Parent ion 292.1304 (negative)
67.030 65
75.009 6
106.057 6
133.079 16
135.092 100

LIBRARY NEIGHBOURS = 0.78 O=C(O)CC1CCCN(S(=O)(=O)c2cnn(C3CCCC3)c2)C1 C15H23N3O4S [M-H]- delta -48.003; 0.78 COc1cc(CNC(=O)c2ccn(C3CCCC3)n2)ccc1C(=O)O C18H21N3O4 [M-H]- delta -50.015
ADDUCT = [M-H]-
CANDIDATE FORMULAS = C14H19N3O4 (+0.4 ppm), C12H21F2N3OS (+1.1 ppm), C8H20N7O3P (+3.9 ppm); 20 CHNOPSFCl formulas within 10 ppm
FORMULA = C14H19N3O4
FRAGMENTS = 135.092 C8H11N2-, 133.079 C8H9N2-, 75.009 C2H3O3-, 67.030 C3H3N2-
NAME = rac-(2R,3S)-3-(1-cyclopentyl-1H-pyrazole-3-amido)oxolane-2-carboxylic acid
SMILES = O=C(NC1CCOC1C(=O)O)c1ccn(C2CCCC2)n1
INSTRUMENT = Bruker timsTOF Pro 2
COLLISION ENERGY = 60 eV
CCS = 175.8
